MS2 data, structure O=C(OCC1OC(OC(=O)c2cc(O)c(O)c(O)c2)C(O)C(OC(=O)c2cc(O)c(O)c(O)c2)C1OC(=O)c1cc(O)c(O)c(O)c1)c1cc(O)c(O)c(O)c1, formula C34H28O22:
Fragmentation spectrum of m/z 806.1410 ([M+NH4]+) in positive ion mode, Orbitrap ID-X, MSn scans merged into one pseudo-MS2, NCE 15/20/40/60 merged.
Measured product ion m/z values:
51.0230 = 39.3
79.0178 = 45.2 C5H3O+
107.0128 = 7.1 C6H3O2+
125.0233 = 7.1 C6H5O3+
131.0491 = 5.5
143.0340 = 10.8 C6H7O4+
153.0183 = 100.0 C7H5O4+
233.0449 = 6.8
261.0397 = 8.9
279.0506 = 21.0
449.0728 = 6.5 C20H17O12+
619.0937 = 7.9 C27H23O17+
